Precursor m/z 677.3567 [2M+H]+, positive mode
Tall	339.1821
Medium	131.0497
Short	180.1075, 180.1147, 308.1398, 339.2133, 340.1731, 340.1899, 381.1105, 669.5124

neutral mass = 338.1743
formula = C19H22N4O2
fragments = 339.1821 C19H23N4O2+; 180.1147 C9H14N3O+; 131.0497 C9H7O+
smiles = CN1C(=O)CC(CNCc2cc3ccccc3o2)C1c1cnn(C)c1
instrument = Bruker timsTOF Pro 2
collision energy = 20 eV
ccs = 258.9
